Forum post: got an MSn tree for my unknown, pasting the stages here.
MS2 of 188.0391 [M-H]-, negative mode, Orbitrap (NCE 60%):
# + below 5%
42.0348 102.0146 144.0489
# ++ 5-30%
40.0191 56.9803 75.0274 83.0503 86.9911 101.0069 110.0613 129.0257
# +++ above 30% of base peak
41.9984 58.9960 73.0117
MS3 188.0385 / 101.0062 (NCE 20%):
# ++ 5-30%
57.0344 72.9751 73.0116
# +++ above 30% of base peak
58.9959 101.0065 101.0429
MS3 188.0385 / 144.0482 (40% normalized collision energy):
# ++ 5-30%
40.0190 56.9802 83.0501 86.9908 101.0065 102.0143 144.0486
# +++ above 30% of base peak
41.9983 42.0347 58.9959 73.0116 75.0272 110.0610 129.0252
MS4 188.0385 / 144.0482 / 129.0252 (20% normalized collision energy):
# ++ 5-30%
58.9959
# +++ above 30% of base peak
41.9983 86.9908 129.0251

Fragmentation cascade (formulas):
C7H10NO3S-, minus C3H5NO2 gives C4H5OS-
C7H10NO3S-, minus CO2 gives C6H10NOS-, minus CH3 gives C5H7NOS-
Question: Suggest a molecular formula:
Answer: C7H11NO3S
Question: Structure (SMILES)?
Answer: CC1(C)SCC(C(=O)O)NC1=O
